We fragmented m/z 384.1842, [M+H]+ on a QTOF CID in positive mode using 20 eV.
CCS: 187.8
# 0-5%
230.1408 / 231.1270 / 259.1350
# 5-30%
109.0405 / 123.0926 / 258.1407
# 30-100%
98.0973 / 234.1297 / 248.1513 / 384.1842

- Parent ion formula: C20H23FN5O2+
- Fragment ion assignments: 258.1407 C15H17FN3+, 234.1297 C14H17FNO+, 98.0973 C6H12N+
- What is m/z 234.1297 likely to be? C14H17FNO+
- Identify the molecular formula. C20H22FN5O2
- Note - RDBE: 12
- What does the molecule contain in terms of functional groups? amide, benzene ring, pyrazole, aryl fluoride
- Report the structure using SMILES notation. Cn1cc(-c2nc(C3CCCCCN3C(=O)Cc3cccc(F)c3)no2)cn1
